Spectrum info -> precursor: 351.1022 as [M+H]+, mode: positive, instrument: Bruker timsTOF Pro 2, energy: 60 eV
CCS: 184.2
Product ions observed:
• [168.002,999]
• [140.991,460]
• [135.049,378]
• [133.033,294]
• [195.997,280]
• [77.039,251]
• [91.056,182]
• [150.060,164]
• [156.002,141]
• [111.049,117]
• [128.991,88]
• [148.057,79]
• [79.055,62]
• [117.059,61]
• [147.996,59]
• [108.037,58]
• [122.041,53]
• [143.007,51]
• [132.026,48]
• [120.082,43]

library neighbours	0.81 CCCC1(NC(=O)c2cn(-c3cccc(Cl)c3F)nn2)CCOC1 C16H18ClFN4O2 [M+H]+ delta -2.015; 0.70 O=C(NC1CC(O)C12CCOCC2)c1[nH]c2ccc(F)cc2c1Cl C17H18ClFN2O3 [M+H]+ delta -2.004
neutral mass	350.0946
candidate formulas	C16H16ClFN4O2 (+1.0 ppm), C15H23ClO5S (-1.6 ppm), C14H12F2N6O3 (+2.9 ppm), C16H18N2O5S (+3.7 ppm), C14H20F2N2O2S2 (+4.3 ppm); 112 CHNOPSFCl formulas within 10 ppm
formula	C16H16ClFN4O2
fragments	128.991 C6H3ClF+, 79.055 C6H7+
smiles	O=C(NC1CC(O)C12CCC2)c1cn(-c2cccc(Cl)c2F)nn1
